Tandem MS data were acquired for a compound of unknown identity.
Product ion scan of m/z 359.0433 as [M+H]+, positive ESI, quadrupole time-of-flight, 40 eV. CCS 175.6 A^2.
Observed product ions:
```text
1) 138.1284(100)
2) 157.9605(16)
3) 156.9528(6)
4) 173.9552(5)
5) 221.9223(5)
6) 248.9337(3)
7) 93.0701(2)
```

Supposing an [M+H]+ ion, M works out to 359.0433 - 1.0073 = 358.0360 Da.
Allowing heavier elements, C14H19BrN2O2S fits at +2.7 ppm (RDBE 6).
Main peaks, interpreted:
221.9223 C5H5BrNO2S+, loss of C9H15N
157.9605 C5H5BrN+, loss of C9H15NO2S
156.9528 C5H4BrN+, loss of C9H16NO2S
138.1284 C9H16N+, loss of C5H4BrNO2S
Putative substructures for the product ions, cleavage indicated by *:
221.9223 *S(=O)(=O)c1cncc(Br)c1
157.9605 *c1cncc(Br)c1
156.9528 *c1cncc(Br)c1
138.1284 *N1CC(C)(C)C2CCCC21
Verdict: CC1(C)CN(S(=O)(=O)c2cncc(Br)c2)C2CCCC21 (formula C14H19BrN2O2S).
